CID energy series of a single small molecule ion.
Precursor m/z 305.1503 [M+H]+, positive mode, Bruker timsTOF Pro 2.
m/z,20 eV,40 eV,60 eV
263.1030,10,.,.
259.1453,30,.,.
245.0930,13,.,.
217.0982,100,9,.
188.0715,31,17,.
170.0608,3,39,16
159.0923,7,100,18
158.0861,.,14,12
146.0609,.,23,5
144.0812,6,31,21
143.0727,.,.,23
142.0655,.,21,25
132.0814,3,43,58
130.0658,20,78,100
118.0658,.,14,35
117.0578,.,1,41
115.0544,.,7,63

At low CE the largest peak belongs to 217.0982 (C12H13N2O2+); by high CE, 130.0658 (C9H8N+) is largest.
{"fragments": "259.1453 C15H19N2O2+; 245.0930 C13H13N2O3+; 217.0982 C12H13N2O2+; 188.0715 C11H10NO2+; 170.0608 C11H8NO+; 159.0923 C10H11N2+; 158.0861 C10H10N2+; 144.0812 C10H10N+", "formula": "C16H20N2O4", "smiles": "CC(C)OCC(=O)NC(Cc1c[nH]c2ccccc12)C(=O)O"}
